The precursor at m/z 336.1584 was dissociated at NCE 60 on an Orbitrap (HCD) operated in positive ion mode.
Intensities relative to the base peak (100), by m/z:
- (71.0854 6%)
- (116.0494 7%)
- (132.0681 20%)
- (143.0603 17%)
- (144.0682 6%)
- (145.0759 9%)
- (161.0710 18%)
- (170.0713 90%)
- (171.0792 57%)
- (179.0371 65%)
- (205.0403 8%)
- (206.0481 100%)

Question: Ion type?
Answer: [M+H]+
Question: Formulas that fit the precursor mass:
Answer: C16H22ClN5O (-0.5 ppm), C16H30ClNS2 (+0.9 ppm), C13H25N3O5S (-1.1 ppm), C14H26FN3OS2 (+3.0 ppm), C13H23ClFN5O2 (-3.9 ppm); 21 CHNOPSFCl formulas within 5 ppm
Question: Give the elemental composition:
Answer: C16H22ClN5O
Question: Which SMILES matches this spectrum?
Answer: Cc1ccc(CNC(=O)NCC(C)(C)C)c(-n2cc(Cl)cn2)n1
